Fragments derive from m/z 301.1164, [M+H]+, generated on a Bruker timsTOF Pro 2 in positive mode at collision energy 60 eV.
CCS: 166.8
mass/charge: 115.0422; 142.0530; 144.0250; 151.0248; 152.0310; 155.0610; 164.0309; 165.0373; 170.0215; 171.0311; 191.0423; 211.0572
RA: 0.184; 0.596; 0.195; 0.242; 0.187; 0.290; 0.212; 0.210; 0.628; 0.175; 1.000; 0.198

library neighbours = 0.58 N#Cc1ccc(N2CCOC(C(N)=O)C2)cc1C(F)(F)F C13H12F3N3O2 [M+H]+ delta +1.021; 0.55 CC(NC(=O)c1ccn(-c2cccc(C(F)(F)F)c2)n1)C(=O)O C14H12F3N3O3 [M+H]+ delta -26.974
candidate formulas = C15H19F2O2P (+0.2 ppm), C10H21ClN2O6 (+1.0 ppm), C14H15F3N2O2 (+1.9 ppm), C11H16N4O6 (+7.1 ppm), C11H24O5S2 (+8.7 ppm); 42 CHNOPSFCl formulas within 10 ppm
formula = C14H15F3N2O2
smiles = COC1CC(CO)N(c2ccc(C#N)c(C(F)(F)F)c2)C1
